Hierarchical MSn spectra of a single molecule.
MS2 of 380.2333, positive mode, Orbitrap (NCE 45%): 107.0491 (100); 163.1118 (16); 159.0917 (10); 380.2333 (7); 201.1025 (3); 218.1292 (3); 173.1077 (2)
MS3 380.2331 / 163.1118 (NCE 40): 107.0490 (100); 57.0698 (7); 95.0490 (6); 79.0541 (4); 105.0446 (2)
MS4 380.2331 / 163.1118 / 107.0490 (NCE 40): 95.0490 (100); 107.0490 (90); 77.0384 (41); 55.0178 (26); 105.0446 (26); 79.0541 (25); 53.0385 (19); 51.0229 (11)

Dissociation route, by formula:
C23H30N3O2+, minus C12H15N3O gives C11H15O+, minus C4H8 gives C7H7O+
Adduct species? [M+H]+. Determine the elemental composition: C23H29N3O2. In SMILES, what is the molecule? CCCCOc1ccc(CNC(=O)CCc2ccc3nc(CC)[nH]c3c2)cc1. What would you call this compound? N-[(4-BUTOXYPHENYL)METHYL]-3-(2-ETHYL-1H-1,3-BENZODIAZOL-5-YL)PROPANAMIDE.
